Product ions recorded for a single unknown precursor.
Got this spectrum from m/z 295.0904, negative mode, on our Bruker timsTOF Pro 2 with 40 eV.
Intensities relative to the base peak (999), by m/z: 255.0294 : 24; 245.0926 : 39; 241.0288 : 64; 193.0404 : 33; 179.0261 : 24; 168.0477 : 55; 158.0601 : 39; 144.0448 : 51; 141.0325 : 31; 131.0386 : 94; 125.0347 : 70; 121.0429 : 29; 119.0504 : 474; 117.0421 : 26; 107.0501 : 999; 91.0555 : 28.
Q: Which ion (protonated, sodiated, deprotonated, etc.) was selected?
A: [M-H]-
Q: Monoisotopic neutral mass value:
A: 296.0972
Q: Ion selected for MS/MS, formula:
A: C14H13F2N2O3-
Q: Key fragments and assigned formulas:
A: 125.0347 C5H5N2O2-; 119.0504 C8H7O-; 107.0501 C7H7O-
Q: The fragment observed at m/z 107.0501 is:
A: C7H7O-
Q: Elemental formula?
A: C14H14F2N2O3
Q: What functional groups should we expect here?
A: amide, benzene ring
Q: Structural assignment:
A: Cc1cc(C(=O)NCCc2ccccc2OC(F)F)on1
